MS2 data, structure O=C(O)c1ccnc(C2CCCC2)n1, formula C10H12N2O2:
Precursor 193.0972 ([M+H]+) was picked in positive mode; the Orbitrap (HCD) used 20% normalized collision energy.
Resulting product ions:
tall (> 30 %) | 147.0914 [C9H11N2+], 193.0971 [C10H13N2O2+]
medium (5–30 %) | 79.0287 [C4H3N2+], 149.1071 [C9H13N2+]
